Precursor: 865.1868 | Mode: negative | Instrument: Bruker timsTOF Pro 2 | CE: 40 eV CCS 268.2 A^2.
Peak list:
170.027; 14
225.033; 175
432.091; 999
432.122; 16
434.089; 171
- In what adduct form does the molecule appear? [2M-H]-
- Give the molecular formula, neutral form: C19H20ClN5O3S
- SMILES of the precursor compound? Cc1cc(C)n(-c2ccc(Cl)c(C(=O)NCCc3ccc(S(N)(=O)=O)cc3)n2)n1
